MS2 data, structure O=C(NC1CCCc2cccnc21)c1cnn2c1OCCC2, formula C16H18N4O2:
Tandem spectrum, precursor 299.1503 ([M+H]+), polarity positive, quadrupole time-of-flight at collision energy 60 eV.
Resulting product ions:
(151.0507, 14.5) "C7H7N2O2+",(132.0818, 7.5) "C9H10N+",(130.0654, 4.5) "C9H8N+",(123.0193, 100.0) "C5H3N2O2+",(117.0582, 13.1) "C8H7N+"
Ion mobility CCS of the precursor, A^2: 169.7
